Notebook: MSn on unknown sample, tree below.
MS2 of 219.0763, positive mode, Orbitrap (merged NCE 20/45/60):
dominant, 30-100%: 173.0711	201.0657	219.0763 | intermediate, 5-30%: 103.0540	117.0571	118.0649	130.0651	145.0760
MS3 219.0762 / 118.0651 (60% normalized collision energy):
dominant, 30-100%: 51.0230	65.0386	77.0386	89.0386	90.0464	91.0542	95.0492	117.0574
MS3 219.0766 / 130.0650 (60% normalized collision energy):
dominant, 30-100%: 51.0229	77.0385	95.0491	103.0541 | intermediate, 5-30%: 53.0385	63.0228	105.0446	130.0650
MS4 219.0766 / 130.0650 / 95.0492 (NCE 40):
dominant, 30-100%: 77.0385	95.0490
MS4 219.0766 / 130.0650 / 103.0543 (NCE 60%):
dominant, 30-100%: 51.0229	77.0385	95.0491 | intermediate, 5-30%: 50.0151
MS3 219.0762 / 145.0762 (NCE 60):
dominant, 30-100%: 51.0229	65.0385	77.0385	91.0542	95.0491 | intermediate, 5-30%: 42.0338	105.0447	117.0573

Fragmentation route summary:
C11H11N2O3+, minus C2H2O3 gives C9H9N2+
1. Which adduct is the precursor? [M+H]+
2. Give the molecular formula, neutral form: C11H10N2O3
3. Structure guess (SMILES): Cc1c[nH]c(=O)n1-c1cccc(C(=O)O)c1
